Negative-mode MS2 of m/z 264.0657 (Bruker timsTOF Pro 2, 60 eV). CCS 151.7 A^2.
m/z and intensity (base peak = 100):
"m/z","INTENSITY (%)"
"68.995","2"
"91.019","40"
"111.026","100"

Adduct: [M-H]-
Fragments: 111.026 C6H4FO-, 91.019 C6H3O-
Formula: C11H11F4NO2
Rdbe: 5
Smiles: CC(Oc1cccc(F)c1)C(=O)NCC(F)(F)F
Name: 2-(3-fluorophenoxy)-N-(2,2,2-trifluoroethyl)propanamide
